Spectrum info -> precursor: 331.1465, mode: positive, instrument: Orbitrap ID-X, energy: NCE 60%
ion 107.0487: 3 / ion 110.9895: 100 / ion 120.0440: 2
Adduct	[M+H]+
Formula	C18H22N2O2S
Fragments	110.9895 C5H3OS+
Name	N-{4-[(2,6-dimethylmorpholin-4-yl)methyl]phenyl}thiophene-2-carboxamide
Smiles	c1csc(C(=O)Nc2ccc(CN3CC(C)OC(C)C3)cc2)c1
